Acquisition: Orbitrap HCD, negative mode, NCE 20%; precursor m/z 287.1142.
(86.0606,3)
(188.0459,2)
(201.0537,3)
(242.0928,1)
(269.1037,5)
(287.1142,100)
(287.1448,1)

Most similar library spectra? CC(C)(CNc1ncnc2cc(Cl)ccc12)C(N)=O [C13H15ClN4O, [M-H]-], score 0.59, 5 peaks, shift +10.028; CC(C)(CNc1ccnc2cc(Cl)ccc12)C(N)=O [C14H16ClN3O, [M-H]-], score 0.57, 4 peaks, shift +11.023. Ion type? [M-H]-. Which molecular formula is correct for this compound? C14H16N4O3. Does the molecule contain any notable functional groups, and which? amide, nitro, benzene ring, pyridine. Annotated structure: CC(C)(CNc1ccnc2c([N+](=O)[O-])cccc12)C(N)=O.
